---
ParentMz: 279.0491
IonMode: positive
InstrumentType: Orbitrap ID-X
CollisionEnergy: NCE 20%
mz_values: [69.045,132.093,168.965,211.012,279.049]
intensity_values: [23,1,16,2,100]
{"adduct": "[M+H]+", "neutral_mass": "278.0419", "formula": "C13H15BrN2", "groups": "benzene ring, imidazole, aryl bromide", "name": "Heme Oxygenase-1-IN-1", "smiles": "Brc1ccc(CCCCn2ccnc2)cc1"}
